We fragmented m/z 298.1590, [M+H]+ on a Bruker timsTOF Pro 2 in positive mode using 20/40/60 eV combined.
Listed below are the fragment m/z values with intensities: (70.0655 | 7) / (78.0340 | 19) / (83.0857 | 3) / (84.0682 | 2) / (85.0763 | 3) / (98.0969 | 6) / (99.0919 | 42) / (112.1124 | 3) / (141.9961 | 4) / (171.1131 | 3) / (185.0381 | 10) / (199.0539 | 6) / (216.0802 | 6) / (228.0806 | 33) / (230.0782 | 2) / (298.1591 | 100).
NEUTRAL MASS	297.1511
FORMULA	C14H23N3O2S
RDBE	5
SMILES	CN1CCN(S(=O)(=O)c2cccnc2)CC1C(C)(C)C
